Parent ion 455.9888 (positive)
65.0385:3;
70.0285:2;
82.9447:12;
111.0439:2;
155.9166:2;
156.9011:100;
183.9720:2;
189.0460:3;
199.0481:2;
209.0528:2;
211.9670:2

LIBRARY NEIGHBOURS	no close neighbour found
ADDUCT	[M+H]+
NEUTRAL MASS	454.9818
FORMULA	C16H11Cl3F3N3O3
PRECURSOR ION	C16H12Cl3F3N3O3+
SMILES	CCOC(=O)c1cnn(-c2ccc(NC(=O)C(Cl)=C(Cl)Cl)cc2)c1C(F)(F)F
NAME	Pyr3
INSTRUMENT	Orbitrap ID-X
COLLISION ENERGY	NCE 60
